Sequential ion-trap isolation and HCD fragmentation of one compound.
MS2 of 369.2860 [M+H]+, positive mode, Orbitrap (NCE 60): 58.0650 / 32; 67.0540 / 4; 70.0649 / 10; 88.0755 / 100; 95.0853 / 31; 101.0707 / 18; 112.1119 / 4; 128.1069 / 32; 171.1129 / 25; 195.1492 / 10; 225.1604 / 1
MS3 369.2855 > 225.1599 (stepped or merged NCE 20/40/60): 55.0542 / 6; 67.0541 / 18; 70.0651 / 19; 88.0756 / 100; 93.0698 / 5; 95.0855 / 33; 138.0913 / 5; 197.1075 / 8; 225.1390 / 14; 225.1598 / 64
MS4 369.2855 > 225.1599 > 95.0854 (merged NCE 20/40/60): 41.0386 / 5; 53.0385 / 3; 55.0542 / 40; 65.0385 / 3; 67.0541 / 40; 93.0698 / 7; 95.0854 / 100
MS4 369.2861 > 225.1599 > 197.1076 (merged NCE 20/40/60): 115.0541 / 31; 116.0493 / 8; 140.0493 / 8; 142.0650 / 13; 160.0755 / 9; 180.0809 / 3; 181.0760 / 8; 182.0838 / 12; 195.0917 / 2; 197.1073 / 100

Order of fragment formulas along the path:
C19H37N4O3+ -(C7H16N2O)-> C12H21N2O2+ -(C5H10N2O2)-> C7H11+
- Elemental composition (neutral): C19H36N4O3
- Structure, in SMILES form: CC(CNC(=O)NCC1(N2CCOCC2)CCCCC1)N1CCOCC1
